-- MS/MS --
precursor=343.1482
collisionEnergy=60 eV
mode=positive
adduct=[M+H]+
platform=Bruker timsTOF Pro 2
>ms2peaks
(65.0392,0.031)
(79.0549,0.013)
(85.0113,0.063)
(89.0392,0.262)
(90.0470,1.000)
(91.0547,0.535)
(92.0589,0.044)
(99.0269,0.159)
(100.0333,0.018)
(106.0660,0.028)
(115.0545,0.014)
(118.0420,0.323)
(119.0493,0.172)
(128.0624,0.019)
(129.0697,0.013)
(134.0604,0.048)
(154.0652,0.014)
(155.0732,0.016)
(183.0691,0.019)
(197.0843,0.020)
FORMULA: C19H22N2O2S
SMILES: Cc1ccc(OCc2cccc(C(=O)NC3CCSCC3)c2)cn1
